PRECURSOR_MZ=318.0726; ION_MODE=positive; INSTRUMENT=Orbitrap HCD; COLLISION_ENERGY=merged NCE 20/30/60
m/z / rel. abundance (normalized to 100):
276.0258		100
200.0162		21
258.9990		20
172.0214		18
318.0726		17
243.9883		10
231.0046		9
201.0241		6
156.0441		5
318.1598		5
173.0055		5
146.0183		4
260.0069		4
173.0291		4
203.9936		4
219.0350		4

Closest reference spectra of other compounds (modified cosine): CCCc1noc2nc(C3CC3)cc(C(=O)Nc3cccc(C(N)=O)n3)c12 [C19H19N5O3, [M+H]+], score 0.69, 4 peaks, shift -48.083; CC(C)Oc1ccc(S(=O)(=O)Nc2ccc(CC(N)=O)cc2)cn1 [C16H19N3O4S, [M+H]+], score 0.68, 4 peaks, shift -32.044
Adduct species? [M+H]+
Possible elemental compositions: C14H17ClFNO2S (+0.2 ppm), C15H15N3OS2 (-1.0 ppm), C11H18ClF2NO3S (-3.4 ppm), C13H16ClNO6 (-4.1 ppm); 32 CHNOPSFCl formulas within 5 ppm
Formula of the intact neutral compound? C15H15N3OS2
Which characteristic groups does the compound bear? thioether, benzene ring, thiophene, pyrimidine
Please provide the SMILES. CC(C)Sc1nc2sc(-c3ccccc3)cc2c(=O)n1N
